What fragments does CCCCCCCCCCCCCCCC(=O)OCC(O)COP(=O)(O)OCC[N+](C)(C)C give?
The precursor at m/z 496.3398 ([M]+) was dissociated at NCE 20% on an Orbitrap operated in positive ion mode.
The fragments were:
data = [
    (86.0963, 2),
    (104.1067, 100),
    (184.0733, 94),
    (478.3286, 13),
    (496.3391, 82)
]
